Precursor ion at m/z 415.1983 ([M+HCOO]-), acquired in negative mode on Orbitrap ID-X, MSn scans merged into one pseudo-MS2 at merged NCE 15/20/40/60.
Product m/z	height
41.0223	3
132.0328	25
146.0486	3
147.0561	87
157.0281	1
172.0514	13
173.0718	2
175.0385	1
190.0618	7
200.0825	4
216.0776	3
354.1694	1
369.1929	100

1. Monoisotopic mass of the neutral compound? 370.2005
2. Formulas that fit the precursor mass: C16H31FO8 (-0.5 ppm), C20H26N4O3 (-1.1 ppm), C19H34Cl2F2 (-1.3 ppm), C13H26N10OS (-2.9 ppm); 27 CHNOPSFCl formulas within 5 ppm
3. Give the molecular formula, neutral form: C20H26N4O3
4. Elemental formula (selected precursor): C21H27N4O5-
5. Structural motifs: amide, benzene ring, pyrrolidine, imidazole
6. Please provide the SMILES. O=C(NC1CCN(C(=O)C2CCCCC2)C1)c1ccc2[nH]c(=O)n(C)c2c1
